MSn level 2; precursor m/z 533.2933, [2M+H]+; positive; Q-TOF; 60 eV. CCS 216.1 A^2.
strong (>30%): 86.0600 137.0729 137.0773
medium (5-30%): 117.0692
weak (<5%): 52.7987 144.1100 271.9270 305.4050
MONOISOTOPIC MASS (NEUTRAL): 266.1431. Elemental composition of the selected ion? C28H39F2N4O4+. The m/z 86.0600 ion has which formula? C4H8NO+. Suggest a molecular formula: C14H19FN2O2. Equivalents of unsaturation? 6. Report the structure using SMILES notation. C1NC(C(=O)NC(C)c2ccc(C)c(F)c2)CC1O. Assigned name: N-[1-(3-fluoro-4-methylphenyl)ethyl]-4-hydroxypyrrolidine-2-carboxamide.
